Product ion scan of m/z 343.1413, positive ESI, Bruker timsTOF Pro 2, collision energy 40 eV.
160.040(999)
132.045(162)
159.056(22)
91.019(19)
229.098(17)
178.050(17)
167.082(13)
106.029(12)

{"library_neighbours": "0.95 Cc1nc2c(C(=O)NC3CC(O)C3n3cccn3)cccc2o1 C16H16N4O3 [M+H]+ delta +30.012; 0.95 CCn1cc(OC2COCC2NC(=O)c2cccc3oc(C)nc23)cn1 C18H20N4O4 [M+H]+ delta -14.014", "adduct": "[M+H]+", "candidate_formulas": "C18H14N8 (-0.3 ppm), C17H18N4O4 (+3.6 ppm), C10H15FN10O3 (+8.1 ppm), C16H21F2N2O2P (+9.2 ppm), C10H23FN6O2S2 (+9.4 ppm); 67 CHNOPSFCl formulas within 10 ppm", "formula": "C17H18N4O4", "fragments": "160.040 C9H6NO2+, 132.045 C8H6NO+", "smiles": "Cc1nc2c(C(=O)NC3COCC3Oc3cnn(C)c3)cccc2o1"}
